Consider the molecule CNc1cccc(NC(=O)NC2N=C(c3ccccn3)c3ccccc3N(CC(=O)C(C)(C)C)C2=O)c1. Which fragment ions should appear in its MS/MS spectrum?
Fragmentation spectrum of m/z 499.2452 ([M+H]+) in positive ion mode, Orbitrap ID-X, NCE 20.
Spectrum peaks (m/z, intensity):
(306.1605 8) [C19H20N3O+] / (334.1551 45) [C20H20N3O2+] / (351.1815 100) [C20H23N4O2+]
